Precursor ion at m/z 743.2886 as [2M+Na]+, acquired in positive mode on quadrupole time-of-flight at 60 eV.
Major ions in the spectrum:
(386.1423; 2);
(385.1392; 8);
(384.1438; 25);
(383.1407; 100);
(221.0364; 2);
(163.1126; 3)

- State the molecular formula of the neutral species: C19H24N2O3S
- Ion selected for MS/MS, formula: C38H48N4NaO6S2+
- Top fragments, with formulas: 163.1126 C11H15O+
- Functional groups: amide, methoxy, benzene ring, thiophene
- Proposed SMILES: COc1ccc(C(NC(=O)CCNC(=O)c2ccsc2)C(C)C)cc1
